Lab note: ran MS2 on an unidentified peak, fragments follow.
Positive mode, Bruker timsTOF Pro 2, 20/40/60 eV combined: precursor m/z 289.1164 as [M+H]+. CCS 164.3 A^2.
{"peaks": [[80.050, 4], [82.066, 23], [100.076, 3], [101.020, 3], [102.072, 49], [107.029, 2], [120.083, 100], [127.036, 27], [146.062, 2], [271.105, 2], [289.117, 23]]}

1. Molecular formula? C13H15F3N2O2
2. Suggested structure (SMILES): O=C(NCc1ccc(F)c(F)c1)N1CC(F)CC1CO
